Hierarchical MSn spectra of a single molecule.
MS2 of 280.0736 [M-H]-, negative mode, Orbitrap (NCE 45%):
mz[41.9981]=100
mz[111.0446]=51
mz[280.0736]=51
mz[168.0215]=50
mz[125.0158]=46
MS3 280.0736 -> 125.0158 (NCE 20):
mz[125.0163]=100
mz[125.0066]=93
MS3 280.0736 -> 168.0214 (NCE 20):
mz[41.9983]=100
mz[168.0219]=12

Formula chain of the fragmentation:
C14H15ClNO3- -(C7H9NO3)-> C7H6Cl-
C14H15ClNO3- -(C6H8O2)-> C8H7ClNO-
1. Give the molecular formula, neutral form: C14H16ClNO3
2. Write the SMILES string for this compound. Cc1ccc(C(=O)NC2CCC(C(=O)O)C2)cc1Cl
